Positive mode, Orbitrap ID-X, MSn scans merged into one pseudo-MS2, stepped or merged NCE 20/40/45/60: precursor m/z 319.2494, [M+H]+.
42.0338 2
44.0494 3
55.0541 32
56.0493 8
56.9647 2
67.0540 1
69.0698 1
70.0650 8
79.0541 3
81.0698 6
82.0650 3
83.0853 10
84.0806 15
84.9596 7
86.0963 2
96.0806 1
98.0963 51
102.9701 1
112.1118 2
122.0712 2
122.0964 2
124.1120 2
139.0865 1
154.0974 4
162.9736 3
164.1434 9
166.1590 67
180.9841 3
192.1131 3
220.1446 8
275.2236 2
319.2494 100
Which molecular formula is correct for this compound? C18H30N4O. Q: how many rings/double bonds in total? 6. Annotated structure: COCc1nc(C)cc(NC2CCN(CC3CCCC3)CC2)n1.
